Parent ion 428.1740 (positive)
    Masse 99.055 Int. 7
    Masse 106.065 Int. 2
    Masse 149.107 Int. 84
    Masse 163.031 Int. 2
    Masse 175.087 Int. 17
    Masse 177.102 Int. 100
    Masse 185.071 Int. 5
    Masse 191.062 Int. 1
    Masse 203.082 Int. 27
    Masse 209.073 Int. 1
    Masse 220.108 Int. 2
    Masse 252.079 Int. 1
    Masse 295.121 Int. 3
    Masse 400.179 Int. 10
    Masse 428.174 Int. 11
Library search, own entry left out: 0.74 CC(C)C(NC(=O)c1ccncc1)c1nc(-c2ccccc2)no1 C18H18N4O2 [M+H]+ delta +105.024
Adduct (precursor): [M+H]+
Monoisotopic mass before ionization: 427.1663
Formula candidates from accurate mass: C14H19F6N9 (-0.1 ppm), C16H31ClF4NO3P (+0.2 ppm), C24H21F4N3 (-1.0 ppm), C23H26ClN3O3 (+1.1 ppm); 71 CHNOPSFCl formulas within 5 ppm
Formula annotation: C23H26ClN3O3
Looking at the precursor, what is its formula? C23H27ClN3O3+
Major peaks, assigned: 400.179 C22H27ClN3O2+, 295.121 C15H20ClN2O2+, 203.082 C11H11N2O2+, 185.071 C11H9N2O+, 177.102 C10H13N2O+, 175.087 C10H11N2O+, 149.107 C9H13N2+, 99.055 C4H7N2O+
Assigned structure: O=C1NCCN(C(=O)NCC2(c3cccc(Cl)c3)CCOCC2)C1c1ccccc1
Which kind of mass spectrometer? Orbitrap ID-X
CE: NCE 20
